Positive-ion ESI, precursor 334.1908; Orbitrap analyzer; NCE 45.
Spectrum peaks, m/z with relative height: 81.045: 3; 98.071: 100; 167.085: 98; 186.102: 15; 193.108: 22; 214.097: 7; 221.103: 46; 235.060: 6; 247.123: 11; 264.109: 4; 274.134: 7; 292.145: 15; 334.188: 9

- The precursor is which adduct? [M+H]+
- Monoisotopic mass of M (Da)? 333.1841
- What's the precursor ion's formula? C21H24N3O+
- What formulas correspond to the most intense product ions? 292.145 C18H18N3O+, 214.097 C12H12N3O+, 186.102 C11H12N3+, 167.085 C13H11+, 98.071 C4H8N3+
- m/z 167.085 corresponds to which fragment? C13H11+
- Which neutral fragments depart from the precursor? C3H6 (propene) to 292.145
- Formula: C21H23N3O
- Note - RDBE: 12
- Detected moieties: amide; benzene ring; pyrazole
- Which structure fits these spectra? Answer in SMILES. O=C(Nc1cc(C)nn1C(C)C)C(c1ccccc1)c1ccccc1
